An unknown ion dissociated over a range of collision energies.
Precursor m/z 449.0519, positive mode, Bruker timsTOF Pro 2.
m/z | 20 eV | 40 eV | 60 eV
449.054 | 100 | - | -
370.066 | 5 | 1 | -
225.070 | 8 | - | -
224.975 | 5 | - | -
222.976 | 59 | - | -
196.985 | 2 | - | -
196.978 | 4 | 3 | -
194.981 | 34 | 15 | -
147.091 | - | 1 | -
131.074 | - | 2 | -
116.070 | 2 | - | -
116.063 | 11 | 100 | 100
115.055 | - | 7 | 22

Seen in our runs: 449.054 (C20H22BrN2O3S+) tops the low-energy scan, 116.063 (C9H8+) tops the high-energy scan.
ADDUCT	[M+H]+
FRAGMENTS	222.976 C10H8BrO+; 194.981 C9H8Br+; 116.063 C9H8+; 115.055 C9H7+
FORMULA	C20H21BrN2O3S
NAME	4-[1-(3-bromophenyl)cyclopropanecarbonyl]-1-methanesulfonyl-2,3,4,5-tetrahydro-1H-1,4-benzodiazepine
SMILES	O=S(C)(=O)N1CCN(C(=O)C2(c3cccc(Br)c3)CC2)Cc2ccccc21
